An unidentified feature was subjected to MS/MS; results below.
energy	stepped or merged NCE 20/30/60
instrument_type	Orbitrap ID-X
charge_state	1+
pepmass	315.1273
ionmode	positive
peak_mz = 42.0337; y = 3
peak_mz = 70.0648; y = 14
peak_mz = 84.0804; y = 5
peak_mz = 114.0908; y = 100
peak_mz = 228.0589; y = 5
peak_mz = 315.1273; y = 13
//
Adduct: [M+H]+
Formula: C16H18N4OS
Smiles: c1ccc2c(c1)ccc1nnc(SCCN3CCOCC3)n12
